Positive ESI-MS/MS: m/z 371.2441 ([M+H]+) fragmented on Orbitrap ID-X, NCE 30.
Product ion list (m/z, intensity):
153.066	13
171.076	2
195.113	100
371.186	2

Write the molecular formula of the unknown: C21H30N4O2. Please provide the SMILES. N1(Cc2ccccc2)CCN(C(=O)c2cn(CCC)nc2OCCC)CC1.
